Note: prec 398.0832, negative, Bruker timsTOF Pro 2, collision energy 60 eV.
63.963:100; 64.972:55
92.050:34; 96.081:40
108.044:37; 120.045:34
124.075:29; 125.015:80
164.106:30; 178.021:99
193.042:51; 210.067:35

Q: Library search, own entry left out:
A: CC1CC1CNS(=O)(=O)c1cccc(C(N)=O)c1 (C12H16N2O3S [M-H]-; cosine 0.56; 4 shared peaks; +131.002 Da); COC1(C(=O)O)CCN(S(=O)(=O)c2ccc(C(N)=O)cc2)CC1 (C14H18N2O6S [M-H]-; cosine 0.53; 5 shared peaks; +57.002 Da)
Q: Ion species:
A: [M-H]-
Q: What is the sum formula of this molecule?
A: C18H22ClNO5S
Q: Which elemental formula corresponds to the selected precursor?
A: C18H21ClNO5S-
Q: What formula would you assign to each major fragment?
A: 178.021 C5H8NO4S-; 125.015 C7H6Cl-; 63.963 O2S-
Q: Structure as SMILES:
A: CC(C)(Cc1cccc(Cl)c1)C(=O)N1CC2(C1)C(C(=O)O)CCS2(=O)=O
Q: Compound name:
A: 2-[3-(3-chlorophenyl)-2,2-dimethylpropanoyl]-5,5-dioxo-5lambda6-thia-2-azaspiro[3.4]octane-8-carboxylic acid
